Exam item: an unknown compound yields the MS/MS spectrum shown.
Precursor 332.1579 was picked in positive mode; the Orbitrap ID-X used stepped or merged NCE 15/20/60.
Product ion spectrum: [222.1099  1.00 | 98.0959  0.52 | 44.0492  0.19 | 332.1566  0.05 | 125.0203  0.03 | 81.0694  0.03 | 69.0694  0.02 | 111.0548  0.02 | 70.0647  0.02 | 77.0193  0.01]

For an [M+H]+ ion, the uncharged species has mass 332.1579 - 1.0073 = 331.1506 Da.
Taking C15H20F3N3O2 from the 21 candidates at 5 ppm (-0.4 ppm error, RDBE 6).
Fragment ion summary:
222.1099 C10H15F3NO+, loss of C5H6N2O
125.0203 C4H4F3O+, loss of C11H17N3O
98.0959 C6H12N+, loss of C9H9F3N2O2
81.0694 C6H9+, loss of C9H12F3N3O2
44.0492 C2H6N+, loss of C13H15F3N2O2
Bond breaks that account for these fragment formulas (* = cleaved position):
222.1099 *CC1CCCN(C(=O)CCC(F)(F)F)C1
125.0203 *C(=O)CCC(F)(F)F
98.0959 *CC1CCCN(*)C1
Correct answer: O(CC1CCCN(C(=O)CCC(F)(F)F)C1)c1ncc(C)cn1 with formula C15H20F3N3O2
